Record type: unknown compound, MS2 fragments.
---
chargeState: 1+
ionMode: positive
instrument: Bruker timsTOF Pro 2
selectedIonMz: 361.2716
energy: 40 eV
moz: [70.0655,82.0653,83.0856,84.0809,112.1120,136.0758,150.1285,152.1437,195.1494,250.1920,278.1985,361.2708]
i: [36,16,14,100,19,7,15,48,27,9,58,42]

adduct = [M+H]+
formula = C19H32N6O
smiles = Cc1c(C(=O)NC2CCN(CC3CCCC3)C2)nnn1C1CCNCC1
